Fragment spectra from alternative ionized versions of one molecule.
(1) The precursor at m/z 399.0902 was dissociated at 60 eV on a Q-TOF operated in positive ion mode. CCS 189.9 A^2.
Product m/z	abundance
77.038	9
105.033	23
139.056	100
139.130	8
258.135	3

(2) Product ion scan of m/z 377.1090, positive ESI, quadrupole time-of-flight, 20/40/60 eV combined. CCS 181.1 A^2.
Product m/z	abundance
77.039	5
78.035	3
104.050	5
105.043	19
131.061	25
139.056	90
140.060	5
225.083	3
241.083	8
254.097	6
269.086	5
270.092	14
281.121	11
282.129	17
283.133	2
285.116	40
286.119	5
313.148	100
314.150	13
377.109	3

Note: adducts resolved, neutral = 376.1010 from 399.0902 as [M+Na]+; 376.1017 from 377.1090 as [M+H]+.
Q: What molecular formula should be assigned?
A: C17H17FN4O3S
Q: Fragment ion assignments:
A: from the [M+H]+ precursor, 285.116 C15H17N4S+; 139.056 C8H8FO+
Q: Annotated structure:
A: CCn1c(-c2ccccn2)nnc1S(=O)(=O)Cc1ccc(OC)c(F)c1
